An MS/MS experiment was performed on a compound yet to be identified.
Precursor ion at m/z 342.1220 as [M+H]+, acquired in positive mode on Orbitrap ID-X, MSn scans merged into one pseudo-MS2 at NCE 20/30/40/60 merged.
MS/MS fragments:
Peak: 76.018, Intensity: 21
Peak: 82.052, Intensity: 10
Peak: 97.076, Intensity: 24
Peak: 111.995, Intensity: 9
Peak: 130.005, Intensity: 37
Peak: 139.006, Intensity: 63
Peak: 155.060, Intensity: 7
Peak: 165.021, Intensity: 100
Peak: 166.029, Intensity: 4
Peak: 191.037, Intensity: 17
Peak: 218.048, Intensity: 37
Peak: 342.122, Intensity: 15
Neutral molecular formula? C16H16ClN7. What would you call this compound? 1-({6-chloroimidazo[1,2-a]pyridin-2-yl}methyl)-4-[(2-ethyl-1H-imidazol-1-yl)methyl]-1H-1,2,3-triazole. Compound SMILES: CCc1nccn1Cc1cn(Cc2cn3cc(Cl)ccc3n2)nn1.
